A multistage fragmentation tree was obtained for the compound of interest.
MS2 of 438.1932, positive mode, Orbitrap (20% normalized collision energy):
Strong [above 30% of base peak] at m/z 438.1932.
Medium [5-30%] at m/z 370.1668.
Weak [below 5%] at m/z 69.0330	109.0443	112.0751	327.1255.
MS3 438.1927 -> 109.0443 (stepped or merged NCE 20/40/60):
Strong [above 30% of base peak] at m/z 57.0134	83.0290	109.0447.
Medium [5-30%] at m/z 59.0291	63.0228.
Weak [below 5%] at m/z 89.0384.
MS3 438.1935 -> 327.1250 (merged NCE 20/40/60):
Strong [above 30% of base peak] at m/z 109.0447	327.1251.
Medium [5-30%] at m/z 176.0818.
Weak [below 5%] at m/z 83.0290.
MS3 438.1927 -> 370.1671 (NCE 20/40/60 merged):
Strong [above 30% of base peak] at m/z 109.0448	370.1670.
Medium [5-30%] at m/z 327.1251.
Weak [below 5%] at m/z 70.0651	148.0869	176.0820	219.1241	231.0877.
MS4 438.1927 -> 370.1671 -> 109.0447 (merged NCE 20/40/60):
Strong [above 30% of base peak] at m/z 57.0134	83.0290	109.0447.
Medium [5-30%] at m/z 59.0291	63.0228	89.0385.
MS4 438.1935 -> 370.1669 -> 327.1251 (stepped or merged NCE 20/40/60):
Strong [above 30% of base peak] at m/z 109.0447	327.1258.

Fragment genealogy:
C23H25FN5O3+ -(C16H19N5O3)-> C7H6F+
C23H25FN5O3+ -(C6H9NO)-> C17H16FN4O2+
C23H25FN5O3+ -(C4H4O)-> C19H21FN5O2+ -(C12H15N5O2)-> C7H6F+
C23H25FN5O3+ -(C4H4O)-> C19H21FN5O2+ -(C2H5N)-> C17H16FN4O2+
1. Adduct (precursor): [M+H]+
2. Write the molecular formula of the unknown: C23H24FN5O3
3. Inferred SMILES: c1(N2CCN(C(=O)C3CC3)CC2)ccnc2c1c(=O)n(Cc1ccccc1F)c(=O)n2C
